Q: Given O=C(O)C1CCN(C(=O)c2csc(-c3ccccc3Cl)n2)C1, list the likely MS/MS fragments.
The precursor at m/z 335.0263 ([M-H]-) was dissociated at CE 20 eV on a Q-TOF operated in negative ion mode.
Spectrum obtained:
- large (> 30 %): 193.983; 291.036; 335.025
- medium (5–30 %): 236.989
- small (≤ 5 %): 154.032
